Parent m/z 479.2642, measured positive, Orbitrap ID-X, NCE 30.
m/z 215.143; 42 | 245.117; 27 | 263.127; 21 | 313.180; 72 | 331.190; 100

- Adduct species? [M+H]+
- Neutral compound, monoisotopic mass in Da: 478.2567
- Which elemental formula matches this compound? C26H38O8
- Which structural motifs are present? ester, lactone, epoxide
- Molecular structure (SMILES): CC(=O)OC1C(OC(=O)C(C)C)C2(C)OC3(CCC2(C)C2CCCC4(CO4)C12C)COC(=O)C3
